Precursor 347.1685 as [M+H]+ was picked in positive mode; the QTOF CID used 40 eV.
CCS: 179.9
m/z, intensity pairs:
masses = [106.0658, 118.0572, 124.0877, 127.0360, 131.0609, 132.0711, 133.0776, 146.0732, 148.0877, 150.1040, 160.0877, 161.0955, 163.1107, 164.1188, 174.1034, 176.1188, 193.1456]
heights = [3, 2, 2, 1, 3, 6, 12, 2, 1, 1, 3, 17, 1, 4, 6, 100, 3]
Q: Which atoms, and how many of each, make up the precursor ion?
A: C18H21F2N4O+
Q: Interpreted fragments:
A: 176.1188 C10H14N3+
Q: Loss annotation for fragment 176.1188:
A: C8H7F2NO
Q: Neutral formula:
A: C18H20F2N4O
Q: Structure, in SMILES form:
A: CN(C)c1ccc(C2CCCN2C(=O)Cc2ccc(F)cc2F)nn1
Q: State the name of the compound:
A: 2-(2,4-difluorophenyl)-1-{2-[6-(dimethylamino)pyridazin-3-yl]pyrrolidin-1-yl}ethan-1-one
